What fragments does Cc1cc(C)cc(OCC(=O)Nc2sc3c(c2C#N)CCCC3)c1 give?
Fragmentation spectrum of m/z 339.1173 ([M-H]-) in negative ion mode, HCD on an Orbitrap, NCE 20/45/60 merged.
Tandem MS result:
strong (>30%): 121.0657 [C8H9O-] 176.0409 [C9H8N2S-] 339.1169 [C19H19N2O2S-]
medium (5-30%): 150.0379 [C8H8NS-] 162.0380 [C9H8NS-] 178.0325 [C9H8NOS-] 281.1109 [C17H17N2S-]
weak (<5%): 149.0305 [C8H7NS-] 253.0802 [C15H13N2S-]
